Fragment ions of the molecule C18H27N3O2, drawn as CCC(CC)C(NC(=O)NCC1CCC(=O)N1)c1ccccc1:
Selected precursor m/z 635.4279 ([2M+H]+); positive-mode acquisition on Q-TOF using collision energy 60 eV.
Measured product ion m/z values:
intense (>30%) at m/z 91.0545 [C7H7+]; 98.0598 [C5H8NO+]; 105.0705; 115.0869 [C5H11N2O+]; 119.0861; 141.0665 [C6H9N2O2+]; 158.0933 [C6H12N3O2+].
